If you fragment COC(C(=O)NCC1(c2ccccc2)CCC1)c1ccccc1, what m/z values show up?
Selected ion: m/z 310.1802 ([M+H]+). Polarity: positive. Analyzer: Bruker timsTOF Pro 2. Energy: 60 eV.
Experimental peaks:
**MAJOR [> 30 %]** 91.0547
**MODERATE [5–30 %]** 79.0547 106.0659 115.0551 128.0630 152.0629 165.0710
**MINOR [≤ 5 %]** 103.0551 117.0706 167.0864
CCS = 170.5
